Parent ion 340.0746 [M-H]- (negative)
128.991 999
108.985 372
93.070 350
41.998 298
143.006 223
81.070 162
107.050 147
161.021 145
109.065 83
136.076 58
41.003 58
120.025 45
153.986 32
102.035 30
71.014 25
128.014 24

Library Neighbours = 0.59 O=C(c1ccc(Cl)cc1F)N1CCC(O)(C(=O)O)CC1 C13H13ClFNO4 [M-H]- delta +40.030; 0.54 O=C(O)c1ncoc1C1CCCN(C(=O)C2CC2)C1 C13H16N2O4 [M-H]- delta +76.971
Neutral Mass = 341.0830
Formula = C16H17ClFNO4
Fragments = 128.991 C6H3ClF-; 108.985 C6H2Cl-; 93.070 C7H9-
Rdbe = 8
Groups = carboxylic acid, amide, benzene ring, aryl fluoride, aryl chloride
Smiles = O=C(O)C(NC(=O)C1CC12CCOCC2)c1ccc(Cl)c(F)c1
Instrument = Orbitrap ID-X
Collision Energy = NCE 60%
